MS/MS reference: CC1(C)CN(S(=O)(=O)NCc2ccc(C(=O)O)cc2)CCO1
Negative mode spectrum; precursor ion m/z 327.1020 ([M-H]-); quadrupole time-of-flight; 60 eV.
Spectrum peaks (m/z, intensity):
# S >30%
77.966 [NO2S-],78.974 [HNO2S-],193.066 [C6H13N2O3S-]
# M 5-30%
63.963 [O2S-],79.982 [H2NO2S-],121.007 [C2H5N2O2S-]
# W <5%
61.971 [NOS-],135.025
